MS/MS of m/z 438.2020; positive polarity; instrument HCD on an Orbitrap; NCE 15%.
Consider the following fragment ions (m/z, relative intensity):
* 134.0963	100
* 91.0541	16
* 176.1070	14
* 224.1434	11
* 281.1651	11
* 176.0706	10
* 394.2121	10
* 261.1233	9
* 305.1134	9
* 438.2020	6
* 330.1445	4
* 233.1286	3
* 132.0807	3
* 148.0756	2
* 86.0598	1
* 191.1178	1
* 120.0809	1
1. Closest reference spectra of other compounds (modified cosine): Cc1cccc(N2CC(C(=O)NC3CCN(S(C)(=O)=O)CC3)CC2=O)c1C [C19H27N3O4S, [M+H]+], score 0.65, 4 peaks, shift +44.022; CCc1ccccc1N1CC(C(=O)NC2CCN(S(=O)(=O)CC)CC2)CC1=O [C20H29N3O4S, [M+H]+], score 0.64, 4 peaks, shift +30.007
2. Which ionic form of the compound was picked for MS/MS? [M+H]+
3. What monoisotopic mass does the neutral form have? 437.1951
4. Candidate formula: C24H27N3O5
5. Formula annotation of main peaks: 394.2121 C23H28N3O3+; 330.1445 C17H20N3O4+; 305.1134 C15H17N2O5+; 261.1233 C14H17N2O3+; 176.1070 C11H14NO+; 176.0706 C10H10NO2+; 134.0963 C9H12N+; 91.0541 C7H7+
6. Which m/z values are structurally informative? 91.0541 = benzyl/tropylium
7. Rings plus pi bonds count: 13
8. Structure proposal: O=C(NCC(=O)N1CCc2ccccc2C1)C1CC(O)CN1C(=O)OCc1ccccc1
